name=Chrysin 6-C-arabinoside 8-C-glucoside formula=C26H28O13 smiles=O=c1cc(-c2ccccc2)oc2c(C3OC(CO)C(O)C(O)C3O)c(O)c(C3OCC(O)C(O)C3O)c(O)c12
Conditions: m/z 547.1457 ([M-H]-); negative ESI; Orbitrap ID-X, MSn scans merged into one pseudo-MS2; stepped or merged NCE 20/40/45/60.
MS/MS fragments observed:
peaks:
  119.050: 51
  145.029: 56
  267.066: 53  # C16H11O4-
  279.066: 123  # C17H11O4-
  280.074: 297  # C17H12O4-
  281.081: 394  # C17H13O4-
  293.081: 64  # C18H13O4-
  295.061: 82  # C17H11O5-
  307.060: 72  # C18H11O5-
  308.068: 106  # C18H12O5-
  309.076: 269  # C18H13O5-
  321.076: 129  # C19H13O5-
  337.071: 1000  # C19H13O6-
  349.071: 258  # C20H13O6-
  367.082: 672  # C20H15O7-
  379.082: 50  # C21H15O7-
  409.093: 129  # C22H17O8-
  427.104: 65  # C22H19O9-
  457.114: 74  # C23H21O10-
  547.145: 364  # C26H27O13-
